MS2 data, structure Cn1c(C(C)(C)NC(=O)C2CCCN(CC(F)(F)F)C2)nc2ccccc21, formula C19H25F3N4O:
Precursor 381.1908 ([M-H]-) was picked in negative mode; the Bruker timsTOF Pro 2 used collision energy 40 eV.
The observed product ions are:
Mass       int        Ion
--------------------------------
131.062    100        C8H7N2-
229.116    61         C11H15F2N2O-
361.189    10
120.044    7          C7H6NO-
103.041    4
381.185    4
Ion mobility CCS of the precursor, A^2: 193.2
